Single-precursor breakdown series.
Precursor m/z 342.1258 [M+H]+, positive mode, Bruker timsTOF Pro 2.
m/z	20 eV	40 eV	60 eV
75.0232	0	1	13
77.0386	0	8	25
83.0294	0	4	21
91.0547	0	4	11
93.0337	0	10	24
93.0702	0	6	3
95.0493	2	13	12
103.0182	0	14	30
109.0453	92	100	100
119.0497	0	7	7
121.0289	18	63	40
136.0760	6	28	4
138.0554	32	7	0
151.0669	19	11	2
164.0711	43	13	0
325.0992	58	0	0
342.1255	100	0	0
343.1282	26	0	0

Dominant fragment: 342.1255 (C18H17FN3O3+) at low energy, 109.0453 (C7H6F+) at high energy.
Fragments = 325.0992 C18H14FN2O3+; 164.0711 C9H10NO2+; 151.0669 C8H8FN2+; 138.0554 C7H8NO2+; 136.0760 C8H10NO+; 121.0289 C7H5O2+; 109.0453 C7H6F+; 103.0182 C7H3O+
Formula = C18H16FN3O3
Smiles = CC(Oc1ccc(C(N)=O)cc1)c1nc(Cc2ccc(F)cc2)no1
